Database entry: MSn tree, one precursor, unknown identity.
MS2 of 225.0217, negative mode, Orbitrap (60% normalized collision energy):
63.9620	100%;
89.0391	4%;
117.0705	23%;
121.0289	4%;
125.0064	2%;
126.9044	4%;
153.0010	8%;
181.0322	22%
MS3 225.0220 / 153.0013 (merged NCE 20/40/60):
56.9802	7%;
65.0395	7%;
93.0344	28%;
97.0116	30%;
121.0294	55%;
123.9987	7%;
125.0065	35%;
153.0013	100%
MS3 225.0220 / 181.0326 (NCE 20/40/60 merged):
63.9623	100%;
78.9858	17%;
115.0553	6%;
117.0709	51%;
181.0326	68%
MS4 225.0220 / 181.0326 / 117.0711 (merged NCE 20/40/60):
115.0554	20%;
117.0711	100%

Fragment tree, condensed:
C10H9O4S-, minus C3H4O2 gives C7H5O2S-
C10H9O4S-, minus CO2 gives C9H9O2S-, minus O2S gives C9H9-
ADDUCT	[M-H]-
FORMULA	C10H10O4S
SMILES	O=C(O)c1ccc2c(c1)CCCS2(=O)=O
